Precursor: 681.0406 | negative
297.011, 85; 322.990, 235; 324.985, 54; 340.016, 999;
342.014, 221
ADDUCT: [2M-H]-
FORMULA: C13H12ClN3O4S
FRAGMENTS: 322.990 C13H8ClN2O4S-
SMILES: NC(=O)Nc1cccc(NS(=O)(=O)c2cc(Cl)ccc2O)c1
INSTRUMENT: Bruker timsTOF Pro 2
COLLISION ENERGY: 40 eV
CCS: 233.1
